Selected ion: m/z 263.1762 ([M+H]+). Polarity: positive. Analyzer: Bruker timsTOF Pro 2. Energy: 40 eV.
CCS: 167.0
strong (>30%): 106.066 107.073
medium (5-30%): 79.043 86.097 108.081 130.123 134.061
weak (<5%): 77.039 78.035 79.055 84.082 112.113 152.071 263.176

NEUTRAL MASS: 262.1681
PRECURSOR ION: C15H23N2O2+
FORMULA: C15H22N2O2
RDBE: 6
SMILES: CC(C(=O)N1CCCOC(C)(C)C1)c1cccnc1
